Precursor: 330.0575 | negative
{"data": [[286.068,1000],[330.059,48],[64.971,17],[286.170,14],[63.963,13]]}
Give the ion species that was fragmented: [M-H]-
Formula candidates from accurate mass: C9H15F2N3O6S (-0.6 ppm), C14H18ClNO4S (+0.8 ppm), C14H11FN5O2P (+4.0 ppm), C10H11ClF5N5 (+7.4 ppm), C8H16F2N5O3PS (-9.6 ppm); 78 CHNOPSFCl formulas within 10 ppm
Provide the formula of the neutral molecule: C14H18ClNO4S
Can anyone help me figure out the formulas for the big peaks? 286.068 C13H17ClNO2S-
Note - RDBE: 6
Structure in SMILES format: Cc1ccc(Cl)c(S(=O)(=O)N2CCCCC2CC(=O)O)c1
Identify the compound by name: 2-[1-(2-chloro-5-methylbenzenesulfonyl)piperidin-2-yl]acetic acid
Instrument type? Bruker timsTOF Pro 2
Collision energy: stepped 20/40/60 eV
Collision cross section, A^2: 170.4
